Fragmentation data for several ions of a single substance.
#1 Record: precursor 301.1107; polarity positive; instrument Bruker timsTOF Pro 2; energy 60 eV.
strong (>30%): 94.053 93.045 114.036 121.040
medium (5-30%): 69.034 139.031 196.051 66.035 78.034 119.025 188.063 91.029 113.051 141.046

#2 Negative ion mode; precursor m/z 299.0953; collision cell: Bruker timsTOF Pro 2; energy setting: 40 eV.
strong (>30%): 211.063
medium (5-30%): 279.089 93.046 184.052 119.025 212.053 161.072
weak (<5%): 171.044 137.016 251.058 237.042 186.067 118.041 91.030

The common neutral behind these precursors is 300.1034 from 301.1107 as [M+H]+, 300.1026 from 299.0953 as [M-H]-.
{"formula": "C15H13FN4O2", "fragments": "from the [M+H]+ precursor, 139.031 C6H4FN2O+, 121.040 C6H5N2O+, 94.053 C5H6N2+, 93.045 C5H5N2+, 69.034 C4H5O+", "smiles": "O=C(Nc1ccncc1F)c1ccnc(NC(=O)C2CC2)c1"}
